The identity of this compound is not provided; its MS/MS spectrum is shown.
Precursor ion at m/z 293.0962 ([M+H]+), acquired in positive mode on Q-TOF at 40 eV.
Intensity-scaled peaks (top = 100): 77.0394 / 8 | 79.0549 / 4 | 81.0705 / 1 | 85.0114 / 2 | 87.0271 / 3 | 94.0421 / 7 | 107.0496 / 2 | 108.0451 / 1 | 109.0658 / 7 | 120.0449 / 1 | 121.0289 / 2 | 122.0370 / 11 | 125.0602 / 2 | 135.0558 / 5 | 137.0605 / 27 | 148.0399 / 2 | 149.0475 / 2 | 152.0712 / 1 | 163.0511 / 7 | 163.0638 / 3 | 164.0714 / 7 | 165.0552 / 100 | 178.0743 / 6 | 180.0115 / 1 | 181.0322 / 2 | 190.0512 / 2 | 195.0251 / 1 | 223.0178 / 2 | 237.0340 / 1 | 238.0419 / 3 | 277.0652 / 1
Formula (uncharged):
C14H16N2O3S
Which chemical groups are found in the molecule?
methoxy, thioether, benzene ring
Give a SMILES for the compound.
C=C(C)CSc1nnc(-c2ccc(OC)c(OC)c2)o1
Common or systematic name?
2-(3,4-dimethoxyphenyl)-5-[(2-methylprop-2-en-1-yl)sulfanyl]-1,3,4-oxadiazole
